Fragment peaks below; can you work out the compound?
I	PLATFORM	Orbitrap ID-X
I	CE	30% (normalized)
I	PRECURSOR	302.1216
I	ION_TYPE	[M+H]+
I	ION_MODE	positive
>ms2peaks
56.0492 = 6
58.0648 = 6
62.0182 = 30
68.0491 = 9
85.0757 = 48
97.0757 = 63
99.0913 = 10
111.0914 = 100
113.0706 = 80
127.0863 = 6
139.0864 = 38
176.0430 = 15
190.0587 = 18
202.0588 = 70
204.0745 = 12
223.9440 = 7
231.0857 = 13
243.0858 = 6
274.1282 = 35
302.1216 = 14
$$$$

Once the [M+H]+ adduct is accounted for, M = 302.1216 - 1.0073 = 301.1143 Da.
5 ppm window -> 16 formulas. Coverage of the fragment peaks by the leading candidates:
C8H21FN5O2PS +1.9 ppm, 91%
C12H14F3N5O -2.4 ppm, 94%
C9H15N7O5 +2.8 ppm, 87%
C7H17F2N7O2S +3.6 ppm, 93%
C7H20FN7OS2 -3.8 ppm, 92%
Candidate C12H14F3N5O preferred (-2.4 ppm, RDBE 7); candidates such as C7H17F2N7O2S achieve the same coverage only with more heteroatom kinds.
Main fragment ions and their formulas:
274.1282 C11H15F3N5+, loss of carbon monoxide (CO)
202.0588 C8H7F3N3+, loss of C4H8N2O
190.0587 C7H7F3N3+, loss of C5H8N2O
176.0430 C6H5F3N3+, loss of C6H10N2O
139.0864 C7H11N2O+, loss of C5H4F3N3
113.0706 C5H9N2O+, loss of C7H6F3N3
111.0914 C6H11N2+, loss of C6H4F3N3O
97.0757 C5H9N2+, loss of C7H6F3N3O
85.0757 C4H9N2+, loss of C8H6F3N3O
Hence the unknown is O=C1CN(C2CN(c3nccc(C(F)(F)F)n3)C2)CCN1, corresponding to C12H14F3N5O.
